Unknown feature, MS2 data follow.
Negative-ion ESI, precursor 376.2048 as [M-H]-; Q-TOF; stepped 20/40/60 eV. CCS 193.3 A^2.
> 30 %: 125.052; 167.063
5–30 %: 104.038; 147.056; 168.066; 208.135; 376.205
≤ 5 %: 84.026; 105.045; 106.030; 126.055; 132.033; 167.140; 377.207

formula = C20H28FN3O3
smiles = CC(=O)Nc1cc(NC(=O)C2(CC(=O)NC(C)(C)C)CCCC2)ccc1F
